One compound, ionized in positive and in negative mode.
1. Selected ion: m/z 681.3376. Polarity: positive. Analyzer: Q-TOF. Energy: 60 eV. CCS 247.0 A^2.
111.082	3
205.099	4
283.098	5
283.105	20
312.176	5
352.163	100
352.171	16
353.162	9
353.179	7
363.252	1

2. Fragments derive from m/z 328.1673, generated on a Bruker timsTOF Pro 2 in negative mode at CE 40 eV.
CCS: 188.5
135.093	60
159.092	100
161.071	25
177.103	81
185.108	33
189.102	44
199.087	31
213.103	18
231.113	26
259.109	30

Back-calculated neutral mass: 329.1742 from 681.3376 as [2M+Na]+; 329.1746 from 328.1673 as [M-H]-.
Q: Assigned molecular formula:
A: C18H23N3O3
Q: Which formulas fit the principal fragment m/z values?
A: from the [2M+Na]+ precursor, 352.163 C18H23N3NaO3+, 283.105 C14H16N2NaO3+
Q: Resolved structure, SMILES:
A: C(C)(=O)Nc1c(C)ccc(NC(=O)C2CC(=O)N(C3CC3)C2)c1C
